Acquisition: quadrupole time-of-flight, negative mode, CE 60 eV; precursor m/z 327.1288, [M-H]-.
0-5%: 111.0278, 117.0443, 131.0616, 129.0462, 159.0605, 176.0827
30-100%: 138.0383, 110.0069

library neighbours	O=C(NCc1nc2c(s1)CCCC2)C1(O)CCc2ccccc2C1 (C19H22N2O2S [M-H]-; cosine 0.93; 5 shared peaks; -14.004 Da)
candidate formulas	C17H20N4OS (+0.9 ppm), C16H24O5S (+5.0 ppm), C11H25ClN4O3S (+7.6 ppm); 48 CHNOPSFCl formulas within 10 ppm
formula	C17H20N4OS
smiles	O=C(NCc1nc2c(s1)CCCC2)C1CCc2ncncc2C1
